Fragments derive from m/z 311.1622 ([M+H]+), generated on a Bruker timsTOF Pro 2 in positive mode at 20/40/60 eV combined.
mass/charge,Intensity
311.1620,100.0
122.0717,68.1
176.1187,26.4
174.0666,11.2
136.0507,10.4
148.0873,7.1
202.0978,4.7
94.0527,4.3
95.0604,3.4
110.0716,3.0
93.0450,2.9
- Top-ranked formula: C16H18N6O
- Annotation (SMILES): Cc1cc(N2CCC(n3c(=O)[nH]c4cccnc43)CC2)ncn1
